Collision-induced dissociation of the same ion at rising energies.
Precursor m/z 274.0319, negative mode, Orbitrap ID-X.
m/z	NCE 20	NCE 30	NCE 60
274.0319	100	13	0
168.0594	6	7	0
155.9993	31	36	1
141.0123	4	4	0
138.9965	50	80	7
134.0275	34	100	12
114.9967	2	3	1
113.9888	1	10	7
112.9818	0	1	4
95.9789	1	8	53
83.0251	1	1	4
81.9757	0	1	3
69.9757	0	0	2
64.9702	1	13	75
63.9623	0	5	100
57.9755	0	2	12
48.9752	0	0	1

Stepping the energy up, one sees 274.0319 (C9H12N3O3S2-) lose its lead to 63.9623 (O2S-).
- PRECURSOR_TYPE: [M-H]-
- What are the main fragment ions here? 138.9965 C5H3N2OS-; 134.0275 C4H8NO2S-; 95.9789 C3N2S-; 64.9702 HO2S-; 63.9623 O2S-; 57.9755 CNS-
- Determine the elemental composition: C9H13N3O3S2
- 2D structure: n1cc(S(=O)(=O)NCC2CC2)sc1NC(C)=O
